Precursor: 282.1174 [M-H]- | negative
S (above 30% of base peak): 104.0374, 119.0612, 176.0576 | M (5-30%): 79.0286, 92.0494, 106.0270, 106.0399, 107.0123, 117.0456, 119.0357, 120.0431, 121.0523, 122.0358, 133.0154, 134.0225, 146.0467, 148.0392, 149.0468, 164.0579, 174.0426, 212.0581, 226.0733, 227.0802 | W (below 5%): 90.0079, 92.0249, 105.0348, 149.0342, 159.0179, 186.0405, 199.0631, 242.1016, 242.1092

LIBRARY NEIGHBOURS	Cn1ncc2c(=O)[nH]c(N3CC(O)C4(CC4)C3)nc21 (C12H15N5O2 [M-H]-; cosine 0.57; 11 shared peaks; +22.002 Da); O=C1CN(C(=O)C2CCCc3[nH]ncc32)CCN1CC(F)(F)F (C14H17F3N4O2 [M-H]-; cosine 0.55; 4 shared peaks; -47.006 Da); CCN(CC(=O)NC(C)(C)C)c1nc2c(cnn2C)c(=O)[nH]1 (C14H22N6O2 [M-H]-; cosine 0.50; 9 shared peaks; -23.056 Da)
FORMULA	C12H15F2N5O
FRAGMENTS	227.0802 C11H9N5O-; 226.0733 C11H8N5O-; 176.0576 C7H6N5O-; 174.0426 C7H4N5O-; 164.0579 C6H6N5O-; 149.0468 C6H5N4O-; 121.0523 C5H5N4-; 119.0357 C5H3N4-
RDBE	7
SMILES	CC1CN(c2nc3c(cnn3C)c(=O)[nH]2)CCC1(F)F
INSTRUMENT	Bruker timsTOF Pro 2
COLLISION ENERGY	60 eV
CCS	163.3
